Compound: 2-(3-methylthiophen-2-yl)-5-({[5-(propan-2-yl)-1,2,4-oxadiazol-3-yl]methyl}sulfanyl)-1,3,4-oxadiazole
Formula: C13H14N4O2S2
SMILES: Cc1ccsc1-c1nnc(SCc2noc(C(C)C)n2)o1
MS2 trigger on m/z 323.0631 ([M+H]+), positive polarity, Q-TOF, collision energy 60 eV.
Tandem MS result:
'122.006' '100'
'123.014' '58'
'124.022' '39'
'97.011' '16'
'125.006' '13'
'96.003' '12'
'80.050' '12'
'153.978' '5'
Ion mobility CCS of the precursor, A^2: 173.9
